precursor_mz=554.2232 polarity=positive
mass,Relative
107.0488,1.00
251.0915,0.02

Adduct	[M+NH4]+
Neutral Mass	536.1894
Formula	C26H32O12
Precursor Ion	C26H36NO12+
Fragments	107.0488 C7H7O+
Class	Organooxygen compounds / Carbohydrates and carbohydrate conjugates
Smiles	CC(=O)OC(C)C(O)(Cc1ccc(O)cc1)C(=O)OCc1ccc(OC2OC(CO)C(O)C(O)C2O)cc1
Instrument	Orbitrap ID-X
Collision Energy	NCE 20
